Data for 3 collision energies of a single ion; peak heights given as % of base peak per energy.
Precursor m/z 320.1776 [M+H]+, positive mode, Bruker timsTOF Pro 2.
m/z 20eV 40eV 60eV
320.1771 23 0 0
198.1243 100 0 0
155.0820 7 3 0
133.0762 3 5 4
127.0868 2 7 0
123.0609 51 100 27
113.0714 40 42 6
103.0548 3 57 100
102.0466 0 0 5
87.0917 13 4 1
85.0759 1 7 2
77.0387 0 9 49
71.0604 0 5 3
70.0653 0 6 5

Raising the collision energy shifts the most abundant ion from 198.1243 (C9H16N3O2+) to 103.0548 (C8H7+).
fragments	198.1243 C9H16N3O2+; 123.0609 C8H8F+; 113.0714 C5H9N2O+; 103.0548 C8H7+; 87.0917 C4H11N2+; 77.0387 C6H5+
formula	C17H22FN3O2
smiles	CC(c1cccc(F)c1)N1CCN(C(=O)C(=O)NC2CC2)CC1
